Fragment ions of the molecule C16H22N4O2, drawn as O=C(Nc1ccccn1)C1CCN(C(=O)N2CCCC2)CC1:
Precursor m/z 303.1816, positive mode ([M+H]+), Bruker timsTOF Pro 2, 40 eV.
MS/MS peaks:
dominant (over 30%): 95.0606 [C5H7N2+],98.0603 [C5H8NO+],112.0760 [C6H10NO+],121.0400 [C6H5N2O+]. intermediate (5 to 30%): 67.0542 [C5H7+],78.0339 [C5H4N+],84.0811 [C5H10N+],94.0655 [C6H8N+],110.0603 [C6H8NO+],138.0554 [C7H8NO2+],171.0920 [C11H11N2+],188.1183 [C11H14N3+],189.1032 [C11H13N2O+],214.0987 [C12H12N3O+],232.1082 [C12H14N3O2+]. minor (up to 5%): 70.0651 [C4H8N+],145.0777 [C9H9N2+],209.1287 [C11H17N2O2+].
